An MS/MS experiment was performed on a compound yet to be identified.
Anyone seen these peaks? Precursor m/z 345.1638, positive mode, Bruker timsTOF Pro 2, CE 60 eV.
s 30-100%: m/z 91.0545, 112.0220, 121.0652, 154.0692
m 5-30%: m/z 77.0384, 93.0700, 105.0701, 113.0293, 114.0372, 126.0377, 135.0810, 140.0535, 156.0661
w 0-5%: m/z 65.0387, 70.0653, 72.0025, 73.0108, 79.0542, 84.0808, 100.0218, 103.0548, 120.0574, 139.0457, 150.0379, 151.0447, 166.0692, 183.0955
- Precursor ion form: [M+H]+
- MONOISOTOPIC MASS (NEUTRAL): 344.1558
- Which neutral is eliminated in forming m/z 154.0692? C11H13NO2
- What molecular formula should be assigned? C19H24N2O2S
- Unsaturation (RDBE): 9
- Tentative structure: COc1ccccc1CCC(=O)N1CCCC(c2nc(C)cs2)C1
